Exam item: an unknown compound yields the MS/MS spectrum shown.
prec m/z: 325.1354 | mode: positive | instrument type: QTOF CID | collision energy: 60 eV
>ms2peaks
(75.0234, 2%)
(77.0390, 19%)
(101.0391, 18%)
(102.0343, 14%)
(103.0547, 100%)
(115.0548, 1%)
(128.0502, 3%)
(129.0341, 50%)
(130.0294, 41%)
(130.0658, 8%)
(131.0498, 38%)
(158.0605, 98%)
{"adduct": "[M+H]+", "fragments": "158.0605 C10H8NO+; 103.0547 C8H7+; 102.0343 C7H4N+; 101.0391 C8H5+; 77.0390 C6H5+", "formula": "C19H17FN2O2", "groups": "amide, lactam, benzene ring, aryl fluoride", "smiles": "c1cccc2c1C(=C)N(CC(=O)NCCc1cccc(F)c1)C2=O"}
